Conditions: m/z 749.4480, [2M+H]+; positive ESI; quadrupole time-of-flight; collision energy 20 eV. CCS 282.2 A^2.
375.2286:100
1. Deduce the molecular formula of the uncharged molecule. C21H30N2O4
2. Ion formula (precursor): C42H61N4O8+
3. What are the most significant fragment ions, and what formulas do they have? 375.2286 C21H31N2O4+
